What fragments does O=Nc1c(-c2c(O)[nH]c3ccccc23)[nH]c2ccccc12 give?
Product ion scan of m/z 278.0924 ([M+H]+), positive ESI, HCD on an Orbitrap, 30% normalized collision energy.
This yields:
small peaks, below 5%:
262.0742 232.0871 [C15H10N3+] 218.0844 [C15H10N2+] 46.0650
mid-size peaks, 5-30%:
278.0930 [C16H12N3O2+] 233.0952 [C15H11N3+] 132.0442 [C8H6NO+]
big peaks, above 30% of base peak:
261.0900 [C16H11N3O+] 260.0822 [C16H10N3O+]
